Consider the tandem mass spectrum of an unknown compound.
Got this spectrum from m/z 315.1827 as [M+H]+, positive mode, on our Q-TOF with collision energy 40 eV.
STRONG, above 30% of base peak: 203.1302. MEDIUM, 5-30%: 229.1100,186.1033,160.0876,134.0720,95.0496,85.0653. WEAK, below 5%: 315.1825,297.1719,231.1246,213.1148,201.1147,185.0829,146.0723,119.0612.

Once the [M+H]+ adduct is accounted for, M = 315.1827 - 1.0073 = 314.1754 Da.
The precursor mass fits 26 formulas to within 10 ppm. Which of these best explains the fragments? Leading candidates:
C15H27N2O3P -1.6 ppm, 100%
C16H27ClN2O2 -2.2 ppm, 98%
C17H22N4O2 +3.7 ppm, 100%
C10H19FN10O +8.6 ppm, 99%
Tie-break: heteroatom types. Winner C17H22N4O2 (+3.7 ppm, RDBE 9); runner-up C15H27N2O3P needs more element kinds.
Interpreting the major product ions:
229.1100 C12H13N4O+, loss of C5H10O
203.1302 C11H15N4+, loss of C6H8O2
186.1033 C11H12N3+, loss of C6H11NO2
160.0876 C9H10N3+, loss of C8H13NO2
134.0720 C7H8N3+, loss of C10H15NO2
95.0496 C6H7O+, loss of C11H16N4O
85.0653 C5H9O+, loss of C12H14N4O
For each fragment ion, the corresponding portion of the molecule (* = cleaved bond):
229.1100 *C(=O)N1CCN(c2nc3ccccc3[nH]2)CC1
203.1302 *N1CCN(c2nc3ccccc3[nH]2)CC1
186.1033 *CCN(CC*)c1nc2ccccc2[nH]1
134.0720 *N(*)c1nc2ccccc2[nH]1
It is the C17H22N4O2 compound drawn as O=C(N1CCN(c2nc3ccccc3[nH]2)CC1)C1(O)CCCC1.
